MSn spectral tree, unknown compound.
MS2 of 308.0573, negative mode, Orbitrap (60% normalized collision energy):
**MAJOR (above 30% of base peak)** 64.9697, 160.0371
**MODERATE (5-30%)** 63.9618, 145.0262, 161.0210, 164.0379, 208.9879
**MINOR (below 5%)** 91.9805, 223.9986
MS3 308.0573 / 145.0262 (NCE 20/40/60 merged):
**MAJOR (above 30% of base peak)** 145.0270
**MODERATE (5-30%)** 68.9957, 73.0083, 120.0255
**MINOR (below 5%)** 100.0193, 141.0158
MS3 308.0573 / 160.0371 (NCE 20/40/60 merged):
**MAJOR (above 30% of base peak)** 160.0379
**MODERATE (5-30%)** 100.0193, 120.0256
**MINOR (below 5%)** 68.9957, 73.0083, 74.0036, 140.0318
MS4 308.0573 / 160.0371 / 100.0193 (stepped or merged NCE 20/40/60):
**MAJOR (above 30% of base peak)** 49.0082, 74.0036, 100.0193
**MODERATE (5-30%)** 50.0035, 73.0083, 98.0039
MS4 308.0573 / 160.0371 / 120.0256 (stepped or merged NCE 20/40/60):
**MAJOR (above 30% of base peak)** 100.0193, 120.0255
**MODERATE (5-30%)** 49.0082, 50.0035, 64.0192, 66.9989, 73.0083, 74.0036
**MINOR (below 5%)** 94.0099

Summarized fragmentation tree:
C12H13F3NO3S-, minus C5H9NO3S gives C7H4F3-
ADDUCT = [M-H]-
FORMULA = C12H14F3NO3S
SMILES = O=S(=O)(NCC1CCCO1)c1cccc(C(F)(F)F)c1
